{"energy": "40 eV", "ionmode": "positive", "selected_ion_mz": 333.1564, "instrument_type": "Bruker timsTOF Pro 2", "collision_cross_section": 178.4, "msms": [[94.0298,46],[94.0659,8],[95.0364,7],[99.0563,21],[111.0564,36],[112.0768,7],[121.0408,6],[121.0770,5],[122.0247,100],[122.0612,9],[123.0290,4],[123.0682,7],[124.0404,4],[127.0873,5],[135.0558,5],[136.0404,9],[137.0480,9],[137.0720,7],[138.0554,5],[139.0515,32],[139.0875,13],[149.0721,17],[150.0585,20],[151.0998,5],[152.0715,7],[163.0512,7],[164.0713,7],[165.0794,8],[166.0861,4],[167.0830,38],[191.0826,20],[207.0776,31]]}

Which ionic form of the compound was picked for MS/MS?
[M+H]+
Formula:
C16H20N4O4
Groups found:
amide, pyridine, pyrazole
Can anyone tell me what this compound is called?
2-ethoxy-N-[(3S,4S)-4-[(1-methyl-1H-pyrazol-4-yl)oxy]oxolan-3-yl]pyridine-4-carboxamide
Enter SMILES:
C1OCC(Oc2cnn(C)c2)C1NC(=O)c1ccnc(OCC)c1
